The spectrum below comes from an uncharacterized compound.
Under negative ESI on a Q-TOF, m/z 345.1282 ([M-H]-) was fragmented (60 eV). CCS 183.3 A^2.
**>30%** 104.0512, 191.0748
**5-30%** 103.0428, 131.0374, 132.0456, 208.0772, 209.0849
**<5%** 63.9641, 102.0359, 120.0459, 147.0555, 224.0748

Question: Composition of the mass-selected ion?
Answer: C18H21N2O3S-
Question: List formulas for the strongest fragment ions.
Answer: 209.0849 C14H11NO-, 208.0772 C14H10NO-, 132.0456 C8H6NO-, 131.0374 C8H5NO-, 104.0512 C7H6N-, 103.0428 C7H5N-, 102.0359 C7H4N-, 63.9641 O2S-
Question: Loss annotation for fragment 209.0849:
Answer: C4H10NO2S
Question: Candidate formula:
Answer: C18H22N2O3S
Question: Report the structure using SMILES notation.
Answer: Cc1c(NC(=O)c2ccccc2)cccc1S(=O)(=O)NC(C)(C)C
